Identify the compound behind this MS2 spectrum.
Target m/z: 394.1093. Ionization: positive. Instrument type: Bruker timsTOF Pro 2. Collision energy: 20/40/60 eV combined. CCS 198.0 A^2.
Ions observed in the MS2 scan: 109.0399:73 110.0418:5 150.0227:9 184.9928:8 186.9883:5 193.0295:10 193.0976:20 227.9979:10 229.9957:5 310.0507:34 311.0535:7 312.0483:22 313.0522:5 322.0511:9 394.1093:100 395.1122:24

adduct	[M+H]+
formula	C19H21Cl2N3O2
smiles	Cc1c(C(=O)N2CCc3c(Cl)cc(Cl)cc3C2)cnn1C1CCOCC1
